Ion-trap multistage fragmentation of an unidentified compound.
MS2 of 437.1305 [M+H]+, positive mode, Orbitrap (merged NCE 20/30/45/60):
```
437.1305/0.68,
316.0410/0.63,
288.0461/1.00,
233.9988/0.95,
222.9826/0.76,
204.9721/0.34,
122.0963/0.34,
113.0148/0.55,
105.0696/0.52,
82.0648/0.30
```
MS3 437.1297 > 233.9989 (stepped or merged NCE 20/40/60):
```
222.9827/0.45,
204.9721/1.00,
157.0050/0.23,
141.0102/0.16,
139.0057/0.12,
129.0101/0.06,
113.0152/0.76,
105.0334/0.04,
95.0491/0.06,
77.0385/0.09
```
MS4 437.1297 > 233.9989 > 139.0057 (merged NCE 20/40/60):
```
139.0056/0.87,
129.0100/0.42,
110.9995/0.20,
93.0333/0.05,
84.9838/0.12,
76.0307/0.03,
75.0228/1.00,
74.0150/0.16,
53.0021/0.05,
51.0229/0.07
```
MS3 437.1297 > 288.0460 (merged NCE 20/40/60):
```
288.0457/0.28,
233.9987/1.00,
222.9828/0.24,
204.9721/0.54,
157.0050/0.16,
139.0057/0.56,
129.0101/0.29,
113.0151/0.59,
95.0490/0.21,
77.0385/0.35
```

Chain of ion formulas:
C21H26ClN2O4S+ -(C13H17NO)-> C8H9ClNO3S+
C21H26ClN2O4S+ -(C9H11NO)-> C12H15ClNO3S+
Question: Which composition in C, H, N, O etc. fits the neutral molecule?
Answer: C21H25ClN2O4S
Question: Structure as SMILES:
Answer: COc1ccc(Cl)cc1S(=O)(=O)N1CCC(C(=O)NCCc2ccccc2)CC1
